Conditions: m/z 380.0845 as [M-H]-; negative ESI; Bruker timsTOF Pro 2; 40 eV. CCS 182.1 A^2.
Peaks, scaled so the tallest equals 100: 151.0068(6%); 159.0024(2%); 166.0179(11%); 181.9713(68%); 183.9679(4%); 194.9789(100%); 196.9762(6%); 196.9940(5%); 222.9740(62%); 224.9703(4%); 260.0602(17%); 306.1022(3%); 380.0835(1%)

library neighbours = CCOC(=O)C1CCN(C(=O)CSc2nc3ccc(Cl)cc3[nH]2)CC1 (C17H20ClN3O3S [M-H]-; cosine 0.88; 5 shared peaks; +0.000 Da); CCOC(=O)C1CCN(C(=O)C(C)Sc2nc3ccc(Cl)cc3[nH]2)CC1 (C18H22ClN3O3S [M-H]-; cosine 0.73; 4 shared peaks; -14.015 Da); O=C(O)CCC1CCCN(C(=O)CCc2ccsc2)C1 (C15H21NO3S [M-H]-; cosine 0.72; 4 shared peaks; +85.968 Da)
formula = C17H20ClN3O3S
precursor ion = C17H19ClN3O3S-
smiles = C(C)OC(=O)C1CCCN(C(=O)CSc2nc3cc(Cl)ccc3[nH]2)C1
